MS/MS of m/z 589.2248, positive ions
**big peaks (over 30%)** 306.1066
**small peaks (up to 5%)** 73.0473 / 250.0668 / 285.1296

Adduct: [2M+Na]+
Formula: C12H17N3O5
Instrument: Bruker timsTOF Pro 2
Collision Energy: 40 eV
Ccs: 221.7
